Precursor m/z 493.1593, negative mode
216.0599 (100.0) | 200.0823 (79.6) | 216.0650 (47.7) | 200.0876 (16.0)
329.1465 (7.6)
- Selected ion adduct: [M+HCOO]-
- What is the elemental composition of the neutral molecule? C21H28N4O3S2
- Report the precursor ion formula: C22H29N4O5S2-
- Structure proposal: CC(C)CN(C(=O)CSc1nc(C2CC2)n(-c2ccccc2)n1)C1CCS(=O)(=O)C1
- MS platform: Bruker timsTOF Pro 2
- Which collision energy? 40 eV
- Collision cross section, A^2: 213.1
